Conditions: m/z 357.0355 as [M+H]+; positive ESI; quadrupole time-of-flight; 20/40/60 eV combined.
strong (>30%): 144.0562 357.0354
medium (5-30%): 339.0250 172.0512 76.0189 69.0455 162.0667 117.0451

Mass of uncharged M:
356.0273
Formula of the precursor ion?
C16H14BrN4O+
For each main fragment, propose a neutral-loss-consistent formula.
339.0250 C16H12BrN4+, 172.0512 C9H6N3O+, 144.0562 C8H6N3+
Peak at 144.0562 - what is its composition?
C8H6N3+
Which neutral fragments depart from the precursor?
H2O (water) to 339.0250
Neutral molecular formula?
C16H13BrN4O
Total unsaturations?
12
Functional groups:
amide; benzene ring; pyridine; pyrazole; aryl bromide
Can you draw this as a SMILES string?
Cc1ccc(NC(=O)c2cc(-n3cccn3)ccn2)c(Br)c1
